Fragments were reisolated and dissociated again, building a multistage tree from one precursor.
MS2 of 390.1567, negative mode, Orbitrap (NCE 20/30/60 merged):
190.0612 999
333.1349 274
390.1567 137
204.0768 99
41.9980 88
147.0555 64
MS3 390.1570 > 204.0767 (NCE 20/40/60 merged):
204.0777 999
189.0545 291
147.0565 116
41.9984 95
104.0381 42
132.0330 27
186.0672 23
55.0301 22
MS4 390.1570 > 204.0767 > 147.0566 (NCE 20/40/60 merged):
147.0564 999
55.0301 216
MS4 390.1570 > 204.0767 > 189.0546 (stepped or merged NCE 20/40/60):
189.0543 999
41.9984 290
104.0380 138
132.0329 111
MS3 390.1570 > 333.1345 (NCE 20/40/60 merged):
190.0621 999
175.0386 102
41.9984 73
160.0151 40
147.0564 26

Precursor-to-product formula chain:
C21H20N5O3- -(C11H10N2O)-> C10H10N3O2- -(C2H3NO)-> C8H7N2O-
C21H20N5O3- -(C11H10N2O)-> C10H10N3O2- -(CH3)-> C9H7N3O2-
1. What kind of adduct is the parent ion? [M-H]-
2. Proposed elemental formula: C21H21N5O3
3. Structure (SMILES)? c12ccccc1c(CCNC(=O)c1cc(C)nc3c1c(=O)n(C)c(=O)n3C)c[nH]2
4. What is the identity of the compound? N-[2-(1H-INDOL-3-YL)ETHYL]-1,3,7-TRIMETHYL-2,4-DIOXO-1H,2H,3H,4H-PYRIDO[2,3-D]PYRIMIDINE-5-CARBOXAMIDE
